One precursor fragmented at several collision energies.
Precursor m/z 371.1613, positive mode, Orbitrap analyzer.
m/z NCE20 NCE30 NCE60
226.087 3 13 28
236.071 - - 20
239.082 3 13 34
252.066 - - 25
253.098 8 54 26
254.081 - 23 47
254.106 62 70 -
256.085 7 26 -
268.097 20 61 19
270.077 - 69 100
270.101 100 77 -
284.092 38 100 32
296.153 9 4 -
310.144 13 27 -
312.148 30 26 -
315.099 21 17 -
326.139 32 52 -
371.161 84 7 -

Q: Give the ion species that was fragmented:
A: [M+H]+
Q: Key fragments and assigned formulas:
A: 326.139 C19H20NO4+; 315.099 C16H15N2O5+; 312.148 C18H20N2O3+; 310.144 C19H20NO3+; 284.092 C16H14NO4+; 270.101 C15H14N2O3+; 268.097 C16H14NO3+; 256.085 C14H12N2O3+
Q: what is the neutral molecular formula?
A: C20H22N2O5
Q: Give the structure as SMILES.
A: COC(=O)c1c(C)nc(C)c(C(=O)OCC(C)C)c1-c1ccccc1N=O
Q: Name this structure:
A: Dehydronitrosonisoldipine
